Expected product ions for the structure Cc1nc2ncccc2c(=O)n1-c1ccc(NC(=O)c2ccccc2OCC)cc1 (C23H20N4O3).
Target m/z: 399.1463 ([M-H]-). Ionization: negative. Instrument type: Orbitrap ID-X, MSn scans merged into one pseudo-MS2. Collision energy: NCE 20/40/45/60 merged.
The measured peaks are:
above 30% of base peak at m/z 159.044 [C8H5N3O-]	371.114 [C21H15N4O3-]	251.093 [C14H11N4O-]	160.051 [C8H6N3O-]	399.145 [C23H19N4O3-]	131.061.
5-30% at m/z 93.034 [C6H5O-]	41.998 [CNO-]	277.071 [C15H9N4O2-]	157.040	146.048	208.088 [C13H10N3-]	119.025.
below 5% at m/z 40.019.
